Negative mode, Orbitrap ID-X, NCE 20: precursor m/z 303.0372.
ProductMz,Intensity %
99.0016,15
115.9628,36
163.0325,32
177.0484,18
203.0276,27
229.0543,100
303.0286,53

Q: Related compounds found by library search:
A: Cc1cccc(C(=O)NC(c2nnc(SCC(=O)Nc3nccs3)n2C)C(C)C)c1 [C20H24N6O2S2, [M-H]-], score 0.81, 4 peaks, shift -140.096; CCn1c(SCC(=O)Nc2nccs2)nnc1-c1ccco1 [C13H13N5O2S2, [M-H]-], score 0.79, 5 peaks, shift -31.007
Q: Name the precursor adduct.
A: [M-H]-
Q: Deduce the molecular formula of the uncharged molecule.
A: C13H12N4OS2
Q: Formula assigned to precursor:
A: C13H11N4OS2-
Q: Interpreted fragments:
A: 203.0276 C10H7N2OS-; 177.0484 C9H9N2S-; 163.0325 C8H7N2S-
Q: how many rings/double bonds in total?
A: 10
Q: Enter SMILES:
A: Cc1cc(C)c(C#N)c(SCC(=O)Nc2nccs2)n1
